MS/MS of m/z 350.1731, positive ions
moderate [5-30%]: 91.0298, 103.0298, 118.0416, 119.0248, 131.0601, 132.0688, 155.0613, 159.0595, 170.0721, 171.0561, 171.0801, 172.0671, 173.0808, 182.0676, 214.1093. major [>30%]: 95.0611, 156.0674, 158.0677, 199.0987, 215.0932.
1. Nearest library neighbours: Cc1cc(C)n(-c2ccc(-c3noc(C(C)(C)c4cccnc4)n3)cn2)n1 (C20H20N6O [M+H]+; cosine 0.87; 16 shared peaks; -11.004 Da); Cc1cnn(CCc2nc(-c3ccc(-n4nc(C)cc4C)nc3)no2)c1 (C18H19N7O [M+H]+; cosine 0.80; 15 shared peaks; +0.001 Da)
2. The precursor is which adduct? [M+H]+
3. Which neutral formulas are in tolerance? C18H19N7O (+2.0 ppm), C10H23F4N7S (-3.9 ppm), C17H29ClFNOS (+4.5 ppm); 50 CHNOPSFCl formulas within 10 ppm
4. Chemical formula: C18H19N7O
5. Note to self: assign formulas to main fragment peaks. 214.1093 C11H12N5+; 170.0721 C10H8N3+; 156.0674 C10H8N2+; 155.0613 C10H7N2+; 118.0416 C6H4N3+; 95.0611 C5H7N2+; 91.0298 C5H3N2+
6. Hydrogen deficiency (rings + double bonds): 13
7. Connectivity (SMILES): Cc1cc(C)n(-c2ccc(-c3noc(CCc4cnn(C)c4)n3)cn2)n1
8. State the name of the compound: 2-(3,5-dimethyl-1H-pyrazol-1-yl)-5-{5-[2-(1-methyl-1H-pyrazol-4-yl)ethyl]-1,2,4-oxadiazol-3-yl}pyridine
9. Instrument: Bruker timsTOF Pro 2
10. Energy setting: 60 eV
11. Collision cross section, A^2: 193.0
